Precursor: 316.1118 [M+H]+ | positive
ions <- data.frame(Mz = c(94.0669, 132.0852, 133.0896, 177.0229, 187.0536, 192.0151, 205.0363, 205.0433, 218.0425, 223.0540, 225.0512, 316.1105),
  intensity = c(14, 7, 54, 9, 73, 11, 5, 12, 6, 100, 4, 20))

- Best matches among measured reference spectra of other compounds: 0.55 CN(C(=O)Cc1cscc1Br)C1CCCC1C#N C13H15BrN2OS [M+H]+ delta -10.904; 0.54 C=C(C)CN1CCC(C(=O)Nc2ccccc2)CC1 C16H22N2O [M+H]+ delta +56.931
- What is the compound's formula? C16H17N3O2S
- Annotated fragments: 223.0540 C10H11N2O2S+, 205.0433 C10H9N2OS+, 187.0536 C7H11N2O2S+
- Candidate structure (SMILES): CN(C(C)(C#N)C1CC1)S(=O)(=O)c1cccc2cccnc12
- Which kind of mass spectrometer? Bruker timsTOF Pro 2
- Collision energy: 20 eV
- CCS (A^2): 164.5
